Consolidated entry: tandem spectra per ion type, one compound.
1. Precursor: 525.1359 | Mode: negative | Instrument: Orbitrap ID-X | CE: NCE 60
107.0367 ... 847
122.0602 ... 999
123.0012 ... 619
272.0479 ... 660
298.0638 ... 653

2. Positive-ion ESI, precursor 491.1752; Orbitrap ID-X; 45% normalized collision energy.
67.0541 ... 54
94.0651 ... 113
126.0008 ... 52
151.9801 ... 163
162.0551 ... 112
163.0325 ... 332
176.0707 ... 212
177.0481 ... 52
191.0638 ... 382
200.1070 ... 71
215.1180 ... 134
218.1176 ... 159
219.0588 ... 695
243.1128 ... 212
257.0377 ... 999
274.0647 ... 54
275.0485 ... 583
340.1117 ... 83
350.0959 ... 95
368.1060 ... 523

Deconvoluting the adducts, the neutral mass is 490.1665 from 525.1359 as [M+Cl]-, 490.1679 from 491.1752 as [M+H]+.
1. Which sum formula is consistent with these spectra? C26H26N4O4S
2. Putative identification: N-(3-METHOXYPHENYL)-1-[3-(3-METHOXYPHENYL)-4-OXO-3H,4H-THIENO[3,2-D]PYRIMIDIN-2-YL]PIPERIDINE-3-CARBOXAMIDE
3. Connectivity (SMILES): COc1cccc(NC(=O)C2CCCN(c3nc4ccsc4c(=O)n3-c3cccc(OC)c3)C2)c1
